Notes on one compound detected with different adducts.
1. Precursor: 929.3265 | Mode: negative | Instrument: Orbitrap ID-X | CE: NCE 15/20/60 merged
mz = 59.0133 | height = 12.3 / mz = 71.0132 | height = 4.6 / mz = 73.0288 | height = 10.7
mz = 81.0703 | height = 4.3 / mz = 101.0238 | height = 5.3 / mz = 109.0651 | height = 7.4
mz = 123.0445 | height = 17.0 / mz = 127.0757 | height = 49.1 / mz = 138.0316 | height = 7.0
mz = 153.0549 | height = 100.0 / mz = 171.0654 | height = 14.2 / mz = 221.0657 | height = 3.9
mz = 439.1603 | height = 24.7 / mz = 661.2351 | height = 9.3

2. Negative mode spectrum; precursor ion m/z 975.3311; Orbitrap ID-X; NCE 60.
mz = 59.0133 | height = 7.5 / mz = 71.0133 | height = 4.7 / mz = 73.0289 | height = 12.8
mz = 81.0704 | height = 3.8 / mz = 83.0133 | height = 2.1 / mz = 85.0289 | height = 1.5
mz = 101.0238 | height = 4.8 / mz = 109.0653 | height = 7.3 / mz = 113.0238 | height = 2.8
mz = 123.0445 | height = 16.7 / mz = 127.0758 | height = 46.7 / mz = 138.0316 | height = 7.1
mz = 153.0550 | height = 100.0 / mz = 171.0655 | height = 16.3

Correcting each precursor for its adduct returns 930.3338 from 929.3265 as [M-H]-, 930.3329 from 975.3311 as [M+HCOO]-.
What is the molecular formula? C42H58O23. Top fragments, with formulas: from the [M+HCOO]- precursor, 171.0655 C8H11O4-; 138.0316 C7H6O3-; 101.0238 C4H5O3-; 73.0289 C3H5O2-; 59.0133 C2H3O2-. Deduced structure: CC(=O)OCC1OC(OC(CC(=O)OCc2ccc(OC3OC(CO)C(O)C(O)C3O)cc2)(CC(C)C)C(=O)OCc2ccc(OC3OC(CO)C(O)C(O)C3O)cc2)C(O)C(O)C1O. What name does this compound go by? Gymnoside III. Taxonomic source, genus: Gymnadenia.
